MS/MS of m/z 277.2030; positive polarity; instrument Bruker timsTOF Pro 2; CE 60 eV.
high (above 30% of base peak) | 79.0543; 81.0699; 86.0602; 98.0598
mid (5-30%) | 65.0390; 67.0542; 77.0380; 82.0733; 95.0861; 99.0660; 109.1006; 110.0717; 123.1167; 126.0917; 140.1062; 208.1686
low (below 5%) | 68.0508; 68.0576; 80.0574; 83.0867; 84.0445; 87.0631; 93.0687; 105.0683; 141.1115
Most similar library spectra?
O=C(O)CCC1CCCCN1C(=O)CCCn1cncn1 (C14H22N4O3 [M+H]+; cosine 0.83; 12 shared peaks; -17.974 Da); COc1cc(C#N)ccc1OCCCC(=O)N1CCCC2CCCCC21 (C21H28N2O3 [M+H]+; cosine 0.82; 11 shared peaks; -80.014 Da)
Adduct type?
[M+H]+
Monoisotopic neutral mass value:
276.1950
Molecular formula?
C15H24N4O
Proposed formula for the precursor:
C15H25N4O+
Which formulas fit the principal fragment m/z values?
98.0598 C5H8NO+; 86.0602 C4H8NO+; 81.0699 C6H9+
Can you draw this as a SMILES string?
CC1(C)CN(C(=O)CCCn2cncn2)C2CCCC21
What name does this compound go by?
rac-1-[(3aR,6aR)-3,3-dimethyl-octahydrocyclopenta[b]pyrrol-1-yl]-4-(1H-1,2,4-triazol-1-yl)butan-1-one
